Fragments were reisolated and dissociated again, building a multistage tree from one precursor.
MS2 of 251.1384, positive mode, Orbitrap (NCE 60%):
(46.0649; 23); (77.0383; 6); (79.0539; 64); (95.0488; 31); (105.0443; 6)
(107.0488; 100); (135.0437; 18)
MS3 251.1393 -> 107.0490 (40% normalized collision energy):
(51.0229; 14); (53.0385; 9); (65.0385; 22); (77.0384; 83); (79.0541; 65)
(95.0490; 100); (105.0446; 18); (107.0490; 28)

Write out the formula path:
C13H19N2O3+ -(C6H12N2O2)-> C7H7O+
{"adduct": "[M+H]+", "formula": "C13H18N2O3", "smiles": "O=C(C(C)NC(=O)c1ccoc1C1CC1)N(C)C"}
